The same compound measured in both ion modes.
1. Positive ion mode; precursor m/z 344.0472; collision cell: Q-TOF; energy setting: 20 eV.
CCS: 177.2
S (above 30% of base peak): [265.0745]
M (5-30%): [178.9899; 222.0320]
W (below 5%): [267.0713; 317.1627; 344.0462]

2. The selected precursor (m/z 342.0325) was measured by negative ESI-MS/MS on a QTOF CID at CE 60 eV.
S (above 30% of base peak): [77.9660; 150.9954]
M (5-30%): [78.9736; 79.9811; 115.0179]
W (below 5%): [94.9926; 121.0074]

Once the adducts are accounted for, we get 343.0399 from 344.0472 as [M+H]+; 343.0398 from 342.0325 as [M-H]-.
Question: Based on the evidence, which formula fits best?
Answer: C13H14ClN3O4S
Question: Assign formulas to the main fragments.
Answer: from the [M-H]- precursor, 150.9954 C8H4ClO-; 79.9811 H2NO2S-; 78.9736 HNO2S-; 77.9660 NO2S-
Question: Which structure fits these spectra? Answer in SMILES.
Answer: NS(=O)(=O)N1CCN(C(=O)c2cc3cc(Cl)ccc3o2)CC1
